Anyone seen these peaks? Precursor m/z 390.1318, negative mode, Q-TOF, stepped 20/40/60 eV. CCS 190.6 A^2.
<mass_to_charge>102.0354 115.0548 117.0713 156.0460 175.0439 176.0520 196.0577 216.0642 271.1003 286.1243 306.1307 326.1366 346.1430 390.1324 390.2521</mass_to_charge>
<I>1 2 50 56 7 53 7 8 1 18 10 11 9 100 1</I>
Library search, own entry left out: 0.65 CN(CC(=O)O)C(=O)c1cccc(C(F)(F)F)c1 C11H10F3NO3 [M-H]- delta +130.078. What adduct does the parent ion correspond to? [M-H]-. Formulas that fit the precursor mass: C21H20F3NO3 (-1.2 ppm), C14H26ClN7S2 (+2.8 ppm), C17H22N5O4P (-4.8 ppm), C14H23F2N7S2 (-8.6 ppm); 121 CHNOPSFCl formulas within 10 ppm. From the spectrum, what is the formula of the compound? C21H20F3NO3. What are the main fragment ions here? 176.0520 C10H7FNO-; 156.0460 C10H6NO-; 117.0713 C9H9-. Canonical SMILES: O=C(O)C1CN(C(=O)c2ccccc2CCC(F)(F)F)CC1c1ccccc1. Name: rac-(3R,4S)-4-phenyl-1-[2-(3,3,3-trifluoropropyl)benzoyl]pyrrolidine-3-carboxylic acid.
